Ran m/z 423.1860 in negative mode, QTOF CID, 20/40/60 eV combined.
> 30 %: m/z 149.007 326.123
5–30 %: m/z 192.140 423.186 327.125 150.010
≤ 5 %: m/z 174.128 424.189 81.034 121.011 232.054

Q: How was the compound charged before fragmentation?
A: [M-H]-
Q: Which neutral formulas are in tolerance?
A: C23H28N4O2S (0.0 ppm), C20H26F6N2O (-3.9 ppm), C23H33FO2S2 (+6.3 ppm), C26H30FO2P (-8.2 ppm), C18H26F2N8S (-8.6 ppm); 139 CHNOPSFCl formulas within 10 ppm
Q: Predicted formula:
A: C23H28N4O2S
Q: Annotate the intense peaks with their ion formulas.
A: 326.123 C19H20NO2S-; 192.140 C12H18NO-; 149.007 C8H5OS-
Q: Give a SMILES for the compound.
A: Cn1ccc(NC(=O)c2ccccc2SCC(=O)NC23CC4CC(CC(C4)C2)C3)n1
